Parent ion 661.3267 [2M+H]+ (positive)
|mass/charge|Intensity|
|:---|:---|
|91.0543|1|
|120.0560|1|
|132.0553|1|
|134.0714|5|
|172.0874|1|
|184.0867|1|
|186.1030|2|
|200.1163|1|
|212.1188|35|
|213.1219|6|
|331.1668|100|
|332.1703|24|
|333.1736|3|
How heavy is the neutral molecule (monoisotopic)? 330.1593
State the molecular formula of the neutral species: C19H18N6
Fragment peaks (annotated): 331.1668 C19H19N6+; 212.1188 C13H14N3+; 134.0714 C7H8N3+
Proposed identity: 2-({3-benzyl-5H,6H,7H,8H-[1,2,4]triazolo[4,3-a]pyridin-6-yl}amino)pyridine-3-carbonitrile
Can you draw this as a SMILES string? N#Cc1cccnc1NC1CCc2nnc(Cc3ccccc3)n2C1
Which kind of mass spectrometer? Bruker timsTOF Pro 2
CE: 60 eV
Collision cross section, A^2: 245.3
